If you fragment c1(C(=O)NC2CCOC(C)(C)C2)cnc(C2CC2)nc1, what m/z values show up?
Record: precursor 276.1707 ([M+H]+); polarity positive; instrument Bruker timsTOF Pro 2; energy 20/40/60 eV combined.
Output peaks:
82.0286	5
119.0609	5
121.0764	8
123.0560	4
137.0716	8
147.0561	6
149.0717	13
151.0872	6
164.0825	17
190.0984	6
202.0981	11
276.1714	100
CCS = 176.7
